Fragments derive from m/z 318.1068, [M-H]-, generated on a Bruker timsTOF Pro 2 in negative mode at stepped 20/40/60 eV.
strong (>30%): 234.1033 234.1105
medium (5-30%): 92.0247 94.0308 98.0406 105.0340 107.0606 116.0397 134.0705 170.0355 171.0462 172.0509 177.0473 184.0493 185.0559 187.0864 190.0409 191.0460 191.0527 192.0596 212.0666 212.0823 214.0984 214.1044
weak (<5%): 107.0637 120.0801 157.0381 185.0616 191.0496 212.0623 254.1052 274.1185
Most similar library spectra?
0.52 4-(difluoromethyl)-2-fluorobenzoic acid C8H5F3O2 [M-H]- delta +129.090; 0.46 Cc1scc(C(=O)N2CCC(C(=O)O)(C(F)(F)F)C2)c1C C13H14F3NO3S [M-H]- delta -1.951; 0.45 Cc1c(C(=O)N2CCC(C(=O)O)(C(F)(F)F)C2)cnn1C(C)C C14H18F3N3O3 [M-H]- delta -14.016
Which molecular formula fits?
C13H16F3N3O3
Ion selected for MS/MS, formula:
C13H15F3N3O3-
Note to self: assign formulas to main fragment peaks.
234.1033 C12H13FN3O-; 214.0984 C12H12N3O-; 212.0823 C12H10N3O-; 172.0509 C9H6N3O-; 92.0247 C4H2N3-
Structure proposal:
CCCn1cc(C(=O)N2CCC(C(=O)O)(C(F)(F)F)C2)cn1
